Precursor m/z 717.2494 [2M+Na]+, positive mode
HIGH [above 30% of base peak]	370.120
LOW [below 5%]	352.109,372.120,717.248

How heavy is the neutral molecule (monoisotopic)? 347.1304. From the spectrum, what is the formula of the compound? C17H21N3O3S. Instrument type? Bruker timsTOF Pro 2. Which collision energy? 20/40/60 eV combined. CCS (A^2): 256.3.
